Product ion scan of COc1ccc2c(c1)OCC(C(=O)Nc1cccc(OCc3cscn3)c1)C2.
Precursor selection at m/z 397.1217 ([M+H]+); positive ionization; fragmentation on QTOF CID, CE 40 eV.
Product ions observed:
98.0069=999 = C4H4NS+,135.0815=181 = C9H11O+,137.0605=372 = C8H9O2+,161.0606=81 = C10H9O2+,163.0763=604 = C10H11O2+,207.0596=423 = C10H11N2OS+,234.0592=488,260.0751=300 = C14H14NO2S+
